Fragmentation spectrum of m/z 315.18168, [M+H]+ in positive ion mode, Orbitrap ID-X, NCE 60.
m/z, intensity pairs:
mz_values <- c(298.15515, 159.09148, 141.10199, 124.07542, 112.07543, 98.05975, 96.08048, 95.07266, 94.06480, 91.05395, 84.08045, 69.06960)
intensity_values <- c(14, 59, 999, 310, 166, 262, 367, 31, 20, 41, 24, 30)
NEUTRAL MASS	314.1743
PRECURSOR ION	C17H23N4O2+
FORMULA	C17H22N4O2
SMILES	NC(=O)C1CCN(CC(=O)N2N=CCC2c2ccccc2)CC1
